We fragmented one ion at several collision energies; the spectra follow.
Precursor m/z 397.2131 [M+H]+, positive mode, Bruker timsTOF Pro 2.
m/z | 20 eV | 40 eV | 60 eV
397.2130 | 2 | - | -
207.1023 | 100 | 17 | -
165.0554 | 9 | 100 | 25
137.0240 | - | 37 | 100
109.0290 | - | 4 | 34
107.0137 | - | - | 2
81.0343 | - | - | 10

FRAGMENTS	207.1023 C12H15O3+; 165.0554 C9H9O3+; 81.0343 C5H5O+
FORMULA	C23H28N2O4
SMILES	CCCOc1ccc(C(=O)N2CCCN(C(C)=O)c3ccccc32)cc1OCC
